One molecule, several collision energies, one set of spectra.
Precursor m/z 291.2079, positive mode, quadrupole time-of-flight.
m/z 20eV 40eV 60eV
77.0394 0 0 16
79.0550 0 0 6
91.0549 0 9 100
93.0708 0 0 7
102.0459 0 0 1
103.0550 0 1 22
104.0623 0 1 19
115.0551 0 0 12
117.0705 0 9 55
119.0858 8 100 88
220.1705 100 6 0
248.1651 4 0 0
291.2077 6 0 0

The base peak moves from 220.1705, C14H22NO+, at the lowest energy to 91.0549, C7H7+, at the highest.
Question: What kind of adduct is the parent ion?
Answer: [M+H]+
Question: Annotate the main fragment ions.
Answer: 220.1705 C14H22NO+; 119.0858 C9H11+; 117.0705 C9H9+; 115.0551 C9H7+; 104.0623 C8H8+; 103.0550 C8H7+; 91.0549 C7H7+; 77.0394 C6H5+
Question: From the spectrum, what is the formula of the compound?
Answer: C17H26N2O2
Question: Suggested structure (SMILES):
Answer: C(C1CCCO1)N(CCc1ccc(C)cc1)C(=O)C(C)N
